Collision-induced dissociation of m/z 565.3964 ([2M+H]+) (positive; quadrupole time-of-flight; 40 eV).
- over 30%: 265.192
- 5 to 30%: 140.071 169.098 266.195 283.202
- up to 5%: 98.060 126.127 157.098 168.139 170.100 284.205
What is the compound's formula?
C15H26N2O3
Annotated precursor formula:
C30H53N4O6+
Annotate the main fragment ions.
283.202 C15H27N2O3+, 265.192 C15H25N2O2+, 169.098 C8H13N2O2+, 157.098 C7H13N2O2+, 140.071 C7H10NO2+
What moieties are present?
amide; lactam; alcohol
Proposed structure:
C1CC(C)(C)C(O)(CNC(=O)CC2CCCC(=O)N2)C1
Identified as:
N-[(1-hydroxy-2,2-dimethylcyclopentyl)methyl]-2-(6-oxopiperidin-2-yl)acetamide
